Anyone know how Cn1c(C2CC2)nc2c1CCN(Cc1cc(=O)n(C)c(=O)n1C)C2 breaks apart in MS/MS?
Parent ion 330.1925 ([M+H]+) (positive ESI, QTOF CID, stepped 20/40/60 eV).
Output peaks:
dominant (above 30% of base peak) | 330.1940 [C17H24N5O2+]; 149.1081 [C9H13N2+]
intermediate (5-30%) | 148.1002 [C9H12N2+]; 133.0767 [C8H9N2+]; 147.0928 [C9H11N2+]; 176.1191 [C10H14N3+]; 134.0844 [C8H10N2+]
minor (below 5%) | 190.1344 [C11H16N3+]
Ion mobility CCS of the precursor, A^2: 180.1
